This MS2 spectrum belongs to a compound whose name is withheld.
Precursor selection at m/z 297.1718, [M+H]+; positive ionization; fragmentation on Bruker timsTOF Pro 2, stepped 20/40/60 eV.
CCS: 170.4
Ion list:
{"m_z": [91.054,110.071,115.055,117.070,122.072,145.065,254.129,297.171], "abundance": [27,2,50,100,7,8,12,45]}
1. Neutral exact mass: 296.1637
2. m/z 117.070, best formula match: C9H9+
3. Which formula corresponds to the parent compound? C17H20N4O
4. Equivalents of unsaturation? 10
5. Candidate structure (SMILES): CN(Cc1nnc2n1CCC2)C(=O)C1(c2ccccc2)CC1
6. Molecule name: N-methyl-1-phenyl-N-({5H,6H,7H-pyrrolo[2,1-c][1,2,4]triazol-3-yl}methyl)cyclopropane-1-carboxamide
